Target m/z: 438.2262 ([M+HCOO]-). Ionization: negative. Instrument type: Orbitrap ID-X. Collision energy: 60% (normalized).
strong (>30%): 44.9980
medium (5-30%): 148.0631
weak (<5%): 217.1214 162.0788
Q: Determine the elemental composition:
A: C21H27N7O
Q: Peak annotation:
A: 148.0631 C6H6N5-
Q: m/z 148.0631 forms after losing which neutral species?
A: C16H22N2O3
Q: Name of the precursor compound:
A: N-[1-(3,5-dimethylphenyl)ethyl]-4-{1-methyl-1H-pyrazolo[3,4-d]pyrimidin-4-yl}piperazine-1-carboxamide
Q: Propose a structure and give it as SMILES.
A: Cc1cc(C)cc(C(C)NC(=O)N2CCN(c3ncnc4c3cnn4C)CC2)c1
